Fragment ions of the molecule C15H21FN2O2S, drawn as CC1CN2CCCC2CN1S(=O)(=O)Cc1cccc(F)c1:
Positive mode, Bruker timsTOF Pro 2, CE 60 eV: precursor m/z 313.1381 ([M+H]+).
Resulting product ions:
<masses>82.0666 83.0303 84.0821 89.0396 96.0817 109.0457</masses>
<heights>0.03 0.22 0.25 0.02 0.02 1.00</heights>
<label>"C5H8N+" "" "C5H10N+" "" "C6H10N+" "C7H6F+"</label>
